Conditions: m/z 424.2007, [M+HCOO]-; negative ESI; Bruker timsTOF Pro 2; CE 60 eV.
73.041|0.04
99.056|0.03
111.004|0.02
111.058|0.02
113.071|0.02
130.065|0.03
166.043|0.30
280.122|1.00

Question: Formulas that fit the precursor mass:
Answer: C20H30ClN3O2 (-0.4 ppm), C13H27ClFN9O (+3.7 ppm), C13H29N7O4S (+6.1 ppm), C16H25F4N5O (+7.8 ppm), C15H28ClF2N7 (-10.0 ppm); 43 CHNOPSFCl formulas within 10 ppm
Question: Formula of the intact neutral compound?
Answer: C20H30ClN3O2
Question: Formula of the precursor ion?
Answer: C21H31ClN3O4-
Question: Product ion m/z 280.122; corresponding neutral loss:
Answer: C7H12O3
Question: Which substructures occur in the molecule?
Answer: amide, tertiary amine, benzene ring, piperidine, aryl chloride
Question: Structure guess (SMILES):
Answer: C(=O)(CCC(C)C)NCC(=O)NC1CCN(Cc2ccc(Cl)cc2)CC1
